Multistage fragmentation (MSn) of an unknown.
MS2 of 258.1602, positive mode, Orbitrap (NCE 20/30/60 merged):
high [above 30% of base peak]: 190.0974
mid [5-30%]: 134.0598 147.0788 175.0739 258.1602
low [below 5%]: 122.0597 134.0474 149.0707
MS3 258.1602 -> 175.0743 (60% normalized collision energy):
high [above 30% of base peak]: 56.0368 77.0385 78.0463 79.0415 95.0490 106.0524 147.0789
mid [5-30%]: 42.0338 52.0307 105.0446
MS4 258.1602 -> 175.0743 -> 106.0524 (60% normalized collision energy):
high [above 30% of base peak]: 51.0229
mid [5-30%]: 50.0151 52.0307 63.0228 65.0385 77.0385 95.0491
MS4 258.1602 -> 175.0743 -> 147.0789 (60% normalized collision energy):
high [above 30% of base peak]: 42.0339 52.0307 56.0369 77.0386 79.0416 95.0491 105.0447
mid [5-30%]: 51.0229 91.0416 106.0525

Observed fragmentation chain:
C15H20N3O+ -(C6H11)-> C9H9N3O+ -(C3H3NO)-> C6H6N2+
C15H20N3O+ -(C6H11)-> C9H9N3O+ -(CO)-> C8H9N3+
So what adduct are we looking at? [M+H]+
Which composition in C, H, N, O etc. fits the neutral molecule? C15H19N3O
Annotation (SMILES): COc1ccc(-c2nc(C)nn2C2CCCC2)cc1
